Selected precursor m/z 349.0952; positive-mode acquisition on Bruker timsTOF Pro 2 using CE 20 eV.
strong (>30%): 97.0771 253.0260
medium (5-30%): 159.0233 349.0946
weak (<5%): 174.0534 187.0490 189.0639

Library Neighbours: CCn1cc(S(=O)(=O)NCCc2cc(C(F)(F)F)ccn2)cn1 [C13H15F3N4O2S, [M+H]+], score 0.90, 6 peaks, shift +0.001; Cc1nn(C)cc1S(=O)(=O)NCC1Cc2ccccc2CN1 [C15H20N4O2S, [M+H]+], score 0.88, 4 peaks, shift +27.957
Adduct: [M+H]+
Neutral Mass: 348.0868
Formula: C13H15F3N4O2S
Fragments: 253.0260 C8H8F3N2O2S+; 97.0771 C5H9N2+
Groups: sulfonamide; pyridine; pyrazole; trifluoromethyl
Smiles: FC(F)(F)c1ccc(CCNS(=O)(=O)c2cnn(C)c2C)nc1
